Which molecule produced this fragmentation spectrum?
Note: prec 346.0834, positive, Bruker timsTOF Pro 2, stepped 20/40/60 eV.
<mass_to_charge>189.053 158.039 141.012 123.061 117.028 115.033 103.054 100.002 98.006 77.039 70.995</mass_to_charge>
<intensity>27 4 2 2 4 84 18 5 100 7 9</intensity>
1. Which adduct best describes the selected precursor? [M+H]+
2. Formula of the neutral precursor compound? C14H14F3N3O2S
3. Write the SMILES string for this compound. CC(NC(=O)NCc1cscn1)c1ccc(OC(F)(F)F)cc1
